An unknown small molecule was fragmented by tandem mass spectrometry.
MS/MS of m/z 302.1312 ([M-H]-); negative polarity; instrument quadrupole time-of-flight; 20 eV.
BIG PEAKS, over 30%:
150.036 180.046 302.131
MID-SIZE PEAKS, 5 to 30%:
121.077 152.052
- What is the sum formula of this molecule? C16H18FN3O2
- Enter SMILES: Cn1nc(C2CC2)cc1C(=O)NCc1ccc(CO)c(F)c1
